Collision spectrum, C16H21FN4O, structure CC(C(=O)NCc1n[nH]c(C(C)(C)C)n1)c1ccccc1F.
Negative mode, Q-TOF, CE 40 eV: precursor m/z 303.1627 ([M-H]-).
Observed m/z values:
mz,intensity,formula
123.0614,50,C8H8F-
131.0377,333,
137.0829,37,C6H9N4-
137.0951,44,
146.0620,999,C9H8NO-
153.1149,694,C7H13N4-
158.0616,115,C10H8NO-
CCS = 181.4
